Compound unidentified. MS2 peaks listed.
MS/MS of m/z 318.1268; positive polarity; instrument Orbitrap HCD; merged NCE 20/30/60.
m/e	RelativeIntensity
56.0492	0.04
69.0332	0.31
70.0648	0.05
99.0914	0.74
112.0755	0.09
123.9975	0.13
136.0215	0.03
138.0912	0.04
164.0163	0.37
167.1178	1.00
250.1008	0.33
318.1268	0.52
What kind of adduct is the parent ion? [M+H]+. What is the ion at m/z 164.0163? C8H6NOS+. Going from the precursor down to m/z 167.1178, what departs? C7H5NOS. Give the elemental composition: C16H19N3O2S. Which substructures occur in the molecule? amide, tertiary amine, piperazine, furan, thiazole. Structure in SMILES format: O=C(C1CC1)N1CCN(Cc2nc(-c3ccco3)cs2)CC1.
